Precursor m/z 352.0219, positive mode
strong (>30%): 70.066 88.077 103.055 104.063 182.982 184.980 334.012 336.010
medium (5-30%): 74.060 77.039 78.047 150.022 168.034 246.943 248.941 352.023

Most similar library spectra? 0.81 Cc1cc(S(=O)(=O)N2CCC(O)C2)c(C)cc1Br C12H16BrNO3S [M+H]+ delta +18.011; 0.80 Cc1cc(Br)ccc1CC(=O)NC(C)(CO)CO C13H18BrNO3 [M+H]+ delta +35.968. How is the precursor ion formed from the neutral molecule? [M+H]+. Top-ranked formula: C12H18BrNO4S. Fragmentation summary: 334.012 C12H17BrNO3S+; 104.063 C8H8+; 88.077 C4H10NO+. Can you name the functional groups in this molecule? alcohol; sulfonamide; benzene ring; aryl bromide. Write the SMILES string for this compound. Cc1cc(C)c(S(=O)(=O)N(CCO)CCO)cc1Br. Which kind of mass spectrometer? Bruker timsTOF Pro 2. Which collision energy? 20/40/60 eV combined. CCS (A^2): 164.8.
